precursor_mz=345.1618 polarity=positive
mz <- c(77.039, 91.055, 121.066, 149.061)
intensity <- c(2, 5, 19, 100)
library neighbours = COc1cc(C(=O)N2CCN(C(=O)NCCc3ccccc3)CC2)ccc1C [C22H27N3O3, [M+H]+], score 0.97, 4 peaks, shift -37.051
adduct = [M+H]+
formula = C19H21FN2O3
smiles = c1cc(CC(=O)NCCNC(=O)c2ccc(OC)cc2C)ccc1F
instrument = Bruker timsTOF Pro 2
collision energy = 40 eV
ccs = 188.2
